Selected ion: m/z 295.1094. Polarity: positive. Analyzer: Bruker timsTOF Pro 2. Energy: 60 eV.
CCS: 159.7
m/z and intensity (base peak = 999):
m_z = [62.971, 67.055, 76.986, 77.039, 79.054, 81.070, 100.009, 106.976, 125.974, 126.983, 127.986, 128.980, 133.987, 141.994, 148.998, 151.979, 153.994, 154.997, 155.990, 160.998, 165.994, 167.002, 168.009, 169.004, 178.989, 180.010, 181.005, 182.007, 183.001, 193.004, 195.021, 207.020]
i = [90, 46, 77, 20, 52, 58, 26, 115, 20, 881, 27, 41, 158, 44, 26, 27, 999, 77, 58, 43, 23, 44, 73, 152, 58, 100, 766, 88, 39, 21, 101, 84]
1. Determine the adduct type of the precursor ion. [M+H]+
2. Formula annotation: C12H17F3N2OS
3. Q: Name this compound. 6,6-dimethyl-1-[5-(trifluoromethyl)-1,3-thiazol-2-yl]azepan-4-ol
4. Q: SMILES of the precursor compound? c1(N2CCC(O)CC(C)(C)C2)ncc(C(F)(F)F)s1
